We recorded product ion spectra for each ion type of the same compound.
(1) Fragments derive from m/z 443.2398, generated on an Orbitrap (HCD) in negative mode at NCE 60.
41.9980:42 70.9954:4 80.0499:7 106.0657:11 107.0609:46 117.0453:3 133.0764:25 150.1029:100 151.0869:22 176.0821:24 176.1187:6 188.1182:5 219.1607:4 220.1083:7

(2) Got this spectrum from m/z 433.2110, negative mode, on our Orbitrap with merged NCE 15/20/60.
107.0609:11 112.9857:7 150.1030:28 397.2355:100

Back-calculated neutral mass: 398.2416 from 443.2398 as [M+HCOO]-; 398.2416 from 433.2110 as [M+Cl]-.
Determine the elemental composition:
C21H30N6O2
Fragmentation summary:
from the [M+Cl]- precursor, 397.2355 C21H29N6O2-, 150.1030 C8H12N3-, 107.0609 C6H7N2-
Write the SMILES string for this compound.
n1c(N2CCN(C(=O)c3n[nH]c4c3CC(C)OC4C)CC2)cc(C)nc1C(C)C
